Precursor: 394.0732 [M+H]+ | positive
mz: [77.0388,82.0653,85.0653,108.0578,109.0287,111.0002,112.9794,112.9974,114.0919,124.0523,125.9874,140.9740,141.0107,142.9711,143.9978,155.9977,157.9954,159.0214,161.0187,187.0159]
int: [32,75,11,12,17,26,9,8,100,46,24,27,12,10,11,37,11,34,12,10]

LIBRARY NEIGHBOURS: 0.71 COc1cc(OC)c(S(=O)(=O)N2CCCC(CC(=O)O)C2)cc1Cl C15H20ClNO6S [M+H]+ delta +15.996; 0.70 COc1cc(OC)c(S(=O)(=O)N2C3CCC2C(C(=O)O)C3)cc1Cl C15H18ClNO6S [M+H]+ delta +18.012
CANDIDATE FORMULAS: C11H16ClF4N5O2S (+2.5 ppm), C15H20ClNO7S (+2.6 ppm), C14H12F5N5OS (-6.0 ppm); 180 CHNOPSFCl formulas within 10 ppm
FORMULA: C15H20ClNO7S
FRAGMENTS: 159.0214 C7H8ClO2+, 114.0919 C6H12NO+, 111.0002 C6H4Cl+, 82.0653 C5H8N+, 77.0388 C6H5+
RDBE: 6
GROUPS: carboxylic acid; methoxy; sulfonamide; benzene ring; pyrrolidine; aryl chloride
SMILES: COCC1(C(=O)O)CCCN1S(=O)(=O)c1cc(Cl)c(OC)cc1OC
NAME: 1-(5-chloro-2,4-dimethoxybenzenesulfonyl)-2-(methoxymethyl)pyrrolidine-2-carboxylic acid
INSTRUMENT: Bruker timsTOF Pro 2
COLLISION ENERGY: 60 eV
CCS: 178.9
